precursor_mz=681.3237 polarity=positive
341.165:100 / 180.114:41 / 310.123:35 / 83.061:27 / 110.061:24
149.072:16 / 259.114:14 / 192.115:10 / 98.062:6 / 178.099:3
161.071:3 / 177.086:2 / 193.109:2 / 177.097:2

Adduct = [2M+H]+
Formula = C15H24N4O3S
Fragments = 180.114 C9H14N3O+, 178.099 C9H12N3O+, 149.072 C8H9N2O+, 110.061 C6H8NO+, 83.061 C4H7N2+
Smiles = CN1C(=O)CC(CNS(=O)(=O)CCC2CC2)C1c1nccn1C
Instrument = Bruker timsTOF Pro 2
Collision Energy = 60 eV
Ccs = 261.9
